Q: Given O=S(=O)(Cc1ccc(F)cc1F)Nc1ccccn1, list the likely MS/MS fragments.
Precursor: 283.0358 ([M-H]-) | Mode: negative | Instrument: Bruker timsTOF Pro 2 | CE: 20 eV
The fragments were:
MZ | RelativeIntensity
91.030 | 16
92.038 | 22
156.000 | 56
187.067 | 7
188.984 | 3
199.068 | 5
215.063 | 77
263.031 | 3
283.035 | 100
